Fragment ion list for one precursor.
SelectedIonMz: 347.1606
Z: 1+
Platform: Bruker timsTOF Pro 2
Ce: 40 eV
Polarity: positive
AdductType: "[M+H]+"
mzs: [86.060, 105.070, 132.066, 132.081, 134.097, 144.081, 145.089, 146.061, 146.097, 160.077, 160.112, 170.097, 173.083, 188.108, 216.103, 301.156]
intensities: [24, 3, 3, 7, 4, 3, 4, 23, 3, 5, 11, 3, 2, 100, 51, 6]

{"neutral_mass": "346.1529", "precursor_ion": "C18H23N2O5+", "fragments": "301.156 C17H21N2O3+, 216.103 C13H14NO2+, 188.108 C12H14NO+, 160.112 C11H14N+, 160.077 C10H10NO+, 146.061 C9H8NO+, 132.081 C9H10N+, 86.060 C4H8NO+", "neutral_losses": "CH2O2 (formic acid (or H2O + CO)) to 301.156", "formula": "C18H22N2O5", "rdbe": "9", "groups": "carboxylic acid, amide, lactam, benzene ring, morpholine", "smiles": "Cc1ccc(N2CCC(C(=O)N3CCOCC3C(=O)O)C2=O)cc1C"}
